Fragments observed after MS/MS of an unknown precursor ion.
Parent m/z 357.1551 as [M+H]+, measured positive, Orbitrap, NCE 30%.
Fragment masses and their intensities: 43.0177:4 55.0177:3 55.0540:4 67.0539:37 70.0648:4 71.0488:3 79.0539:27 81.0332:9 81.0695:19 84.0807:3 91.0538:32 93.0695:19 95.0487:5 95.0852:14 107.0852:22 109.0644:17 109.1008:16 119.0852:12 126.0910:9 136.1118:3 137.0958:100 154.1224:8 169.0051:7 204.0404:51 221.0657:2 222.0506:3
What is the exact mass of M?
356.1485
The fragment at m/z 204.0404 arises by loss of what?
C9H15NO
Formula:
C18H20N4O4
Please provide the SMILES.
Cc1cc(C(=O)NC2C3CCOC3C23CCC3)nc2[nH]c(=O)[nH]c(=O)c12
